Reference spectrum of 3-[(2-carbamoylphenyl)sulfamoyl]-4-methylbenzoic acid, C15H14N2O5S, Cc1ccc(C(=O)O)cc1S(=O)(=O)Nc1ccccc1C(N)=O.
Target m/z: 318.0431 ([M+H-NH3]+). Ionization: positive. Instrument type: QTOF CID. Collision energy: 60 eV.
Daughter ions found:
63.023(3)
77.039(36)
79.054(10)
84.079(4)
89.038(5)
91.041(26)
92.026(100)
107.049(19)
119.037(17)
136.050(3)
151.056(9)
152.064(20)
153.055(3)
167.071(21)
178.065(43)
179.072(25)
180.081(52)
195.068(5)
208.073(4)
208.078(4)
